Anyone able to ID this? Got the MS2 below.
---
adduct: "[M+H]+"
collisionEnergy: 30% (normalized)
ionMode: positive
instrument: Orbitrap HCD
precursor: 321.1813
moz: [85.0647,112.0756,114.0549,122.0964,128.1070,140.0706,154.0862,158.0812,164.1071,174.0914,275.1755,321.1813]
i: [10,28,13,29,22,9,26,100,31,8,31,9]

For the [M+H]+ case the neutral comes to 321.1813 - 1.0073 = 320.1740 Da.
Of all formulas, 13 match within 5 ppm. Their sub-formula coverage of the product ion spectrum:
C17H24N2O4 +1.3 ppm, 100%
C14H25FN2O5 -2.3 ppm, 77%
C11H25N6O3P +4.5 ppm, 87%
Formula C17H24N2O4 matches the most product ion signal (+1.3 ppm, 7 rings plus double bonds).
Working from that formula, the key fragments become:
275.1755 C16H23N2O2+, loss of formic acid (or H2O + CO) (CH2O2)
164.1071 C10H14NO+, loss of C7H11NO3
158.0812 C7H12NO3+, loss of C10H13NO
154.0862 C8H12NO2+, loss of C9H13NO2
128.1070 C7H14NO+, loss of C10H11NO3
122.0964 C8H12N+, loss of C9H13NO4
112.0756 C6H10NO+, loss of C11H15NO3
For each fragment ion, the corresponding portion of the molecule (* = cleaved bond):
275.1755 *C(CC(=O)Nc1ccccc1CC)NCC1CCCO1
164.1071 *CC(=O)Nc1ccccc1CC
158.0812 *C(NCC1CCCO1)C(=O)O
128.1070 *CC(*)NCC1CCCO1
All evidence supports C17H24N2O4 with the connectivity CCc1ccccc1NC(=O)CC(NCC1CCCO1)C(=O)O.
